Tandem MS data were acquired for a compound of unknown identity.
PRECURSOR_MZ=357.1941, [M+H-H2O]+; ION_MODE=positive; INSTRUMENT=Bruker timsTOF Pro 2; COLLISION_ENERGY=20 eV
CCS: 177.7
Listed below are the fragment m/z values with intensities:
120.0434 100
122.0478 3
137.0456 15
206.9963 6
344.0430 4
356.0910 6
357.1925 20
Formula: C19H26N4O4
Smiles: CCOc1ncccc1CNC(=O)CN1C(=O)NC2(CCCCC2C)C1=O
Name: N-[(2-ethoxypyridin-3-yl)methyl]-2-{6-methyl-2,4-dioxo-1,3-diazaspiro[4.5]decan-3-yl}acetamide
